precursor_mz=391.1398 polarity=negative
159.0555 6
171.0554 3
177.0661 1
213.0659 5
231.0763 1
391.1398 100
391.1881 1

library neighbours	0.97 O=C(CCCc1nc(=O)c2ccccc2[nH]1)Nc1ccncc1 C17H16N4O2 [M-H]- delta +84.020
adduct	[M-H]-
neutral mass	392.1485
formula	C21H20N4O4
smiles	c12ccc(NC(=O)CCCc3nc(=O)c4ccccc4[nH]3)cc1OCC(=O)N2C
instrument	Orbitrap ID-X
collision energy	NCE 20%
